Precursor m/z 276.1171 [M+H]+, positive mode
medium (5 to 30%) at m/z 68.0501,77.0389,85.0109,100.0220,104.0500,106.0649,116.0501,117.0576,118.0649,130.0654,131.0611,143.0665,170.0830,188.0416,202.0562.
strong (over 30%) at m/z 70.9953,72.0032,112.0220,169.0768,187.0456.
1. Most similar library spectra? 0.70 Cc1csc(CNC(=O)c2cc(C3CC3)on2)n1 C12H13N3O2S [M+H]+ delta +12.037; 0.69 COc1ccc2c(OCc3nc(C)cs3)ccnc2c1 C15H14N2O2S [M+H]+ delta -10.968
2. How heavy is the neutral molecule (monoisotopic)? 275.1092
3. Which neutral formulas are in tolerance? C14H17N3OS (+2.1 ppm), C12H22NO2PS (-3.9 ppm), C13H22ClNOS (-4.5 ppm), C8H19F2N3O3S (-6.2 ppm), C7H14FN9S (+7.8 ppm); 25 CHNOPSFCl formulas within 10 ppm
4. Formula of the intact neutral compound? C14H17N3OS
5. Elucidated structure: CCNC(=O)c1cccc(NCc2nc(C)cs2)c1
6. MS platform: Bruker timsTOF Pro 2
7. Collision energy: 60 eV
8. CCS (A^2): 160.1
